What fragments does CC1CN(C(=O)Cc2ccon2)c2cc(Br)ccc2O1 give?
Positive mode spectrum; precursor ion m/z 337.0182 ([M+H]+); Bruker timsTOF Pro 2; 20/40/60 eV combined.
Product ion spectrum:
82.0298, 40 C4H4NO+
110.0242, 16 C5H4NO2+
120.0453, 11
134.0607, 4
149.0845, 8 C9H11NO+
157.9607, 5 C5H5BrN+
176.0714, 4 C10H10NO2+
185.9554, 3 C6H5BrNO+
197.9557, 7 C7H5BrNO+
228.0023, 100 C9H11BrNO+
253.9814, 4 C10H9BrNO2+
258.1009, 20 C14H14N2O3+
337.0186, 27 C14H14BrN2O3+
Ion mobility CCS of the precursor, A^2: 165.4
